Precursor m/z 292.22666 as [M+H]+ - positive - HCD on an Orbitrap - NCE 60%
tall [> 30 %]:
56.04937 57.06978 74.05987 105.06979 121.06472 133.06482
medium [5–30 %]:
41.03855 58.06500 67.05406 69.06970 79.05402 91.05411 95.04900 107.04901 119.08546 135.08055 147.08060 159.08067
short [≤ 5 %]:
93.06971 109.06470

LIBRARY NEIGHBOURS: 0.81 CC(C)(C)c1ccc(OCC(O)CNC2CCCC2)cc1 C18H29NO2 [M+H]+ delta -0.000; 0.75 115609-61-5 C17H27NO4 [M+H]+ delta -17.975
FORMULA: C18H29NO2
FRAGMENTS: 133.06482 C9H9O+, 105.06979 C8H9+, 74.05987 C3H8NO+, 57.06978 C4H9+, 56.04937 C3H6N+
GROUPS: alcohol; secondary amine; benzene ring
NAME: penbutolol
SMILES: CC(C)(C)NCC(O)COc1ccccc1C1CCCC1
